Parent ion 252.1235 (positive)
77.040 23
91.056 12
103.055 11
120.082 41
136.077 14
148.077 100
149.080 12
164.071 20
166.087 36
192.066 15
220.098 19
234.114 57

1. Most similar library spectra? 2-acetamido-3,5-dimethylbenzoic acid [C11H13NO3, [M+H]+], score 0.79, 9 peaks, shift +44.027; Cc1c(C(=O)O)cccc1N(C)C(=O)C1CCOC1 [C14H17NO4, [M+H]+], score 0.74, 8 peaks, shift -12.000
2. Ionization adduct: [M+H]+
3. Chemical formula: C13H17NO4
4. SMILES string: COCCC(=O)Nc1cc(C(=O)O)c(C)cc1C
5. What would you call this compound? 5-(3-methoxypropanamido)-2,4-dimethylbenzoic acid
6. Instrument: Bruker timsTOF Pro 2
7. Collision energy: 20/40/60 eV combined
8. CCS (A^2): 222.1
